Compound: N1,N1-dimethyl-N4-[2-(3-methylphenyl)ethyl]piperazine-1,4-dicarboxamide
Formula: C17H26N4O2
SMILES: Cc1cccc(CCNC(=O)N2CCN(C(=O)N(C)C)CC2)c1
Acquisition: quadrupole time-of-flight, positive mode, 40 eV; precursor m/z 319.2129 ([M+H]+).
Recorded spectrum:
Strong, above 30% of base peak:
113.0713
Medium, 5-30%:
72.0446	85.0766	119.0862	158.1295
Weak, below 5%:
71.0606
